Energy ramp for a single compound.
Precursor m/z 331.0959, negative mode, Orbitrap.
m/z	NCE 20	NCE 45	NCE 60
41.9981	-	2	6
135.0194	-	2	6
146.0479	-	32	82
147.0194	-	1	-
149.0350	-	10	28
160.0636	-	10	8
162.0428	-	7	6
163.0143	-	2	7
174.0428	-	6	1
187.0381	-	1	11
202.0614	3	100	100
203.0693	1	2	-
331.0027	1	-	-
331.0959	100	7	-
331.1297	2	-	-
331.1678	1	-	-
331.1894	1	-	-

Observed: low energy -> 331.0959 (C16H16ClN4O2-) base peak; high energy -> 202.0614 (C10H8N3O2-) base peak.
Question: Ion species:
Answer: [M-H]-
Question: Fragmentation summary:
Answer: 202.0614 C10H8N3O2-
Question: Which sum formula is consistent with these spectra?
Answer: C16H17ClN4O2
Question: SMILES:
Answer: CN(Cc1cc(Cl)cn1C)C(=O)c1ccc2[nH]c(=O)n(C)c2c1
Question: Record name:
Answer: N-[(4-chloro-1-methyl-1H-pyrrol-2-yl)methyl]-N,3-dimethyl-2-oxo-2,3-dihydro-1H-1,3-benzodiazole-5-carboxamide
